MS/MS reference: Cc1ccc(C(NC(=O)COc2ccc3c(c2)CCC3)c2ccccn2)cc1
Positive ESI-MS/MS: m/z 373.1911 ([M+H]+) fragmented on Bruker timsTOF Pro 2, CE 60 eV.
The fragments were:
167.0738=100%,
180.0815=2%,
181.0894=7%,
182.0972=18%
CCS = 196.5
